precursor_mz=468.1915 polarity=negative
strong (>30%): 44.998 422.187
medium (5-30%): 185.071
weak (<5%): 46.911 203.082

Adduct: [M+HCOO]-
Neutral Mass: 423.1947
Formula: C27H25N3O2
Smiles: O=C(Cn1cnc(-c2ccccc2)cc1=O)NCCC(c1ccccc1)c1ccccc1
Instrument: Orbitrap ID-X
Collision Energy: NCE 15%
